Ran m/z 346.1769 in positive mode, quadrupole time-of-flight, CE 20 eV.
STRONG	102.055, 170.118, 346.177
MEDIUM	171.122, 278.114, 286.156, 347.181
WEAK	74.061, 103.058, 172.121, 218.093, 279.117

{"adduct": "[M+H]+", "neutral_mass": "345.1689", "formula": "C18H23N3O4", "precursor_ion": "C18H24N3O4+", "fragments": "278.114 C13H16N3O4+; 170.118 C9H16NO2+; 102.055 C4H8NO2+", "name": "methyl 2-{cyclopentyl[2-oxo-2-(3-oxo-1,2,3,4-tetrahydroquinoxalin-1-yl)ethyl]amino}acetate", "smiles": "COC(=O)CN(CC(=O)N1CC(=O)Nc2ccccc21)C1CCCC1"}
